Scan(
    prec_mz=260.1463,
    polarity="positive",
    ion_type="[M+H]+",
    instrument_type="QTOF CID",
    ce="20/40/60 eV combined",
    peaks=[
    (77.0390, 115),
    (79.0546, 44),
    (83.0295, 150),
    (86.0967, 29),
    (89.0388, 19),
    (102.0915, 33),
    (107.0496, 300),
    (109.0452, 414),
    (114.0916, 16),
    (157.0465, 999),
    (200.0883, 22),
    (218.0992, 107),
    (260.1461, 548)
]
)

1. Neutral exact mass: 259.1384
2. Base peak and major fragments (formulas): 157.0465 C8H7F2O+; 109.0452 C7H6F+; 107.0496 C7H7O+
3. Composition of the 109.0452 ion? C7H6F+
4. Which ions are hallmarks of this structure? 77.0390 = phenyl
5. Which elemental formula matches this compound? C13H19F2NO2
6. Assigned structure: CC(C)N(CCO)Cc1cccc(OC(F)F)c1
